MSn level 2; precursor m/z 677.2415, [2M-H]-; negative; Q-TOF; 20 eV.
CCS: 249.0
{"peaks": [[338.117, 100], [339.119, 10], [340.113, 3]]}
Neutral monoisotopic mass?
339.1237
Formula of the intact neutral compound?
C17H22ClNO4
Give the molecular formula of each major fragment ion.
338.117 C17H21ClNO4-
